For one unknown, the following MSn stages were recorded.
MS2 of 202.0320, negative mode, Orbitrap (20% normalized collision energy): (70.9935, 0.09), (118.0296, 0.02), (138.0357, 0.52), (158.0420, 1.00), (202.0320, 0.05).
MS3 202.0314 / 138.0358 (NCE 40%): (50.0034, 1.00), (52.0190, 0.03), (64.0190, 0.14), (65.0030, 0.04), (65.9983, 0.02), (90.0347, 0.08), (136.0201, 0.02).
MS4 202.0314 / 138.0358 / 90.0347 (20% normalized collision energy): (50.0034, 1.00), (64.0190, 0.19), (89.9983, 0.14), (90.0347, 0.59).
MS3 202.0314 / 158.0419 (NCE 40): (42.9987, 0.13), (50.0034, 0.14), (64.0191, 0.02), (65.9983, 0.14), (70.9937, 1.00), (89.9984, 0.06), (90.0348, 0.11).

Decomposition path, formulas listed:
C8H6F2NO3-, minus CHFO2 gives C7H5FNO-, minus CHFO gives C6H4N-
C8H6F2NO3-, minus CO2 gives C7H6F2NO-
1. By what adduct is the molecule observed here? [M-H]-
2. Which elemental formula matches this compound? C8H7F2NO3
3. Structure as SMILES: c1(C2CC2)nc(C(F)F)c(C(=O)O)o1
